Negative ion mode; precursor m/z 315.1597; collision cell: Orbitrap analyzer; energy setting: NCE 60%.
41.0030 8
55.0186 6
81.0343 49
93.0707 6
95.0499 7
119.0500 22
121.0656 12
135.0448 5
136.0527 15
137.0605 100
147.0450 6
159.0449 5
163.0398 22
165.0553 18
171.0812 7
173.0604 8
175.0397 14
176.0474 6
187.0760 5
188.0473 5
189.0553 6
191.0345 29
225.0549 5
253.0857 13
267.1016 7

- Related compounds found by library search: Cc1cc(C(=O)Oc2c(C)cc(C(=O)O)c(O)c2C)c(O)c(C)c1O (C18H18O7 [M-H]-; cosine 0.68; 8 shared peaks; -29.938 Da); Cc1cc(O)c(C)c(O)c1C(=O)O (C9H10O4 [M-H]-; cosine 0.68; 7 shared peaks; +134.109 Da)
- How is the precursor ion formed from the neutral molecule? [M-H]-
- Which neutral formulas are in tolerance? C17H26F2OS (-0.8 ppm), C19H24O4 (-1.5 ppm), C11H26ClFN4O3 (-2.4 ppm), C10H23F3N6S (+4.0 ppm), C10H18F2N10 (-4.5 ppm); 15 CHNOPSFCl formulas within 5 ppm
- What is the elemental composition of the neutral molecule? C19H24O4
- Which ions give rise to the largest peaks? 253.0857 C16H13O3-, 191.0345 C10H7O4-, 175.0397 C10H7O3-, 165.0553 C9H9O3-, 163.0398 C9H7O3-, 137.0605 C8H9O2-, 136.0527 C8H8O2-, 119.0500 C8H7O-
- Classification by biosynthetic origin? Polyketides; Aromatic polyketides
- Groups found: ketone; aldehyde; phenol; benzene ring
- Top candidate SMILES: CCC(C)C=C(C)C=CC(=O)Cc1cc(O)c(C)c(O)c1C=O
- Which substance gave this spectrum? 6-[(3E,5E,7S)-5,7-dimethyl-2-oxonona-3,5-dienyl]-2,4-dihydroxy-3-methylbenzaldehyde
- Literature-reported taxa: Penicillium sclerotiorum, Aspergillus nidulans
